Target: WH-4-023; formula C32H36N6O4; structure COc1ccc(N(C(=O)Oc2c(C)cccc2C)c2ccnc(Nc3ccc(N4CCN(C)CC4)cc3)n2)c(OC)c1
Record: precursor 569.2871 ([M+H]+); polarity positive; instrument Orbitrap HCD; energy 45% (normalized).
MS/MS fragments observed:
58.065 23 C3H8N+
70.065 20 C4H8N+
72.081 13 C4H10N+
105.070 76 C8H9+
121.065 31 C8H9O+
123.081 26 C8H11O+
125.060 12 C7H9O2+
176.131 51 C11H16N2+
179.058 17 C9H9NO3+
190.134 27 C11H16N3+
209.083 14 C12H9N4+
211.098 20 C12H11N4+
224.107 42 C15H14NO+
225.116 23
243.088 84 C12H11N4O2+
256.134 16 C16H18NO2+
268.156 100 C15H18N5+
269.105 30
284.129 30 C17H18NO3+
419.220 84 C23H27N6O2+
